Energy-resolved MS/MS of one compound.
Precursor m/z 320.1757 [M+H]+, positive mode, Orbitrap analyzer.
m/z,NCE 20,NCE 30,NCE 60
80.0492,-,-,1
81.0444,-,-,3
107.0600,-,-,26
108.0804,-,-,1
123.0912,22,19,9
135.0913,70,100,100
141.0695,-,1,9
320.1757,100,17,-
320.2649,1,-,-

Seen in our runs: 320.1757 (C20H22N3O+) tops the low-energy scan, 135.0913 (C8H11N2+) tops the high-energy scan.
Give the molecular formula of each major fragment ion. 135.0913 C8H11N2+; 123.0912 C7H11N2+; 107.0600 C6H7N2+. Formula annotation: C20H21N3O. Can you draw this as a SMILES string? O=C(Cc1cccc2ccccc12)NCc1cnn2c1CCCC2.
